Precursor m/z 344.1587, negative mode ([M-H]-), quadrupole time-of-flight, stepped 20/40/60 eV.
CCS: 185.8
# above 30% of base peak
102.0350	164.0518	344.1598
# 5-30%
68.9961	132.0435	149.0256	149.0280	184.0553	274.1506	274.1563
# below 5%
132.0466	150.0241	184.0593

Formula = C16H22F3N3O2
Smiles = C1(NC(=O)NC(c2ccc(OC)cc2)C(F)(F)F)CCN(C)CC1
